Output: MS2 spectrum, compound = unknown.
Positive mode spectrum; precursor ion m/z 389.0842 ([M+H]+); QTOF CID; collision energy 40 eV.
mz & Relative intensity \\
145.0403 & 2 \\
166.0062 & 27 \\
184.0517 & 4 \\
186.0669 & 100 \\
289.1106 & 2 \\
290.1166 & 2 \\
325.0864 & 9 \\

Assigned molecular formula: C18H17ClN4O2S. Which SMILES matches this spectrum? Cc1c(C(=O)Nc2ccc(Cl)c(CS(C)=O)c2)cnn1-c1ccccn1.
